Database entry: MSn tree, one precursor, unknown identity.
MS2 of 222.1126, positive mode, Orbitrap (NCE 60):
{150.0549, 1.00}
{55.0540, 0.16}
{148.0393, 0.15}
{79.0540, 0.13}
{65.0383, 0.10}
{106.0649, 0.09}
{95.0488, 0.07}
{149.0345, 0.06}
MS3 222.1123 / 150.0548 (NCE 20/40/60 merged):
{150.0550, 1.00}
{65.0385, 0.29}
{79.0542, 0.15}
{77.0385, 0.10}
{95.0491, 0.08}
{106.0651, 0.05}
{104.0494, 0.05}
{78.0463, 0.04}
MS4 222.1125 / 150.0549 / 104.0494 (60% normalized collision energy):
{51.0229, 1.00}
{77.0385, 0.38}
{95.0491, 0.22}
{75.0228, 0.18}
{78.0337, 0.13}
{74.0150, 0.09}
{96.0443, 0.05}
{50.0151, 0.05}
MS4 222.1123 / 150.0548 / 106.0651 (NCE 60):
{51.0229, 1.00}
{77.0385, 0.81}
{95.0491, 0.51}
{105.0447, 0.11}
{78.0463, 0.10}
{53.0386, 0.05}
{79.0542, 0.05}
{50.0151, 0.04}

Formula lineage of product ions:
C12H16NO3+, minus C4H8O gives C8H8NO2+, minus CH2O2 gives C7H6N+
C12H16NO3+, minus C4H8O gives C8H8NO2+, minus CO2 gives C7H8N+
1. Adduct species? [M+H]+
2. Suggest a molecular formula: C12H15NO3
3. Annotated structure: O=C(O)c1ccc(N2CCC(O)CC2)cc1
